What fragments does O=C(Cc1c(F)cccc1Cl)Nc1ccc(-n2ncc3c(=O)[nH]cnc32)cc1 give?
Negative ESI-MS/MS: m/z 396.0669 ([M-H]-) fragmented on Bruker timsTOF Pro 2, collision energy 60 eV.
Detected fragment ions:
	182.0358(100)
	155.0489(94)
	252.0527(22) "C12H6N5O2-"
	225.0656(19)
	92.0011(14)
	166.0414(9)
	119.0131(8)
	92.0251(5)
	158.0358(5)
	141.0465(5)
	224.0582(4) "C11H6N5O-"
	64.0060(4)
	134.0239(3)
	306.0438(3)
